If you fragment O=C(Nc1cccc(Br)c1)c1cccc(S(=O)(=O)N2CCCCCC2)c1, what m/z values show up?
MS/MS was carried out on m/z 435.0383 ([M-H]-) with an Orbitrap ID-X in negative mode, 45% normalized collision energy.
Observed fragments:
# MAJOR, above 30% of base peak
162.0594,78.9187,272.9787,435.0364
# MODERATE, 5-30%
304.9682,64.9701,195.9399,108.0216,63.9623
